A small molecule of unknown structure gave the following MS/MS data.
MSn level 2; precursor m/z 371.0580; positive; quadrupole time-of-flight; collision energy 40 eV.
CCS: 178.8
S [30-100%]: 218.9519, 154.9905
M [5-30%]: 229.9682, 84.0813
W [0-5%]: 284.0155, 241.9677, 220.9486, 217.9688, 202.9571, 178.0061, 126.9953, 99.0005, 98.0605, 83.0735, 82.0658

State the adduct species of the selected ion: [M+H]+
Chemical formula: C14H15ClN4O4S
What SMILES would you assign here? O=C(O)c1ccc(Cl)cc1S(=O)(=O)N1CCCC(n2ccnn2)C1
What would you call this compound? 4-chloro-2-{[3-(1H-1,2,3-triazol-1-yl)piperidin-1-yl]sulfonyl}benzoic acid
